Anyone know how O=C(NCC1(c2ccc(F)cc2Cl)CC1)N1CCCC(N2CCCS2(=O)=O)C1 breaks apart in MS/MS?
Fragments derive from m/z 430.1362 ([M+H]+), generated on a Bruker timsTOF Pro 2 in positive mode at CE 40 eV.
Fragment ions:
84.081; 100 C5H10N+ / 110.061; 2 / 112.077; 2 C6H10NO+ / 139.087; 41 C7H11N2O+ / 143.006; 2 C7H5ClF+ / 147.061; 3 C10H8F+ / 148.068; 7 C10H9F+ / 155.006; 2 C8H5ClF+ / 165.103; 4 C9H13N2O+ / 167.118; 48 C9H15N2O+ / 183.038; 10 C10H9ClF+ / 205.101; 32 C8H17N2O2S+ / 231.080; 37
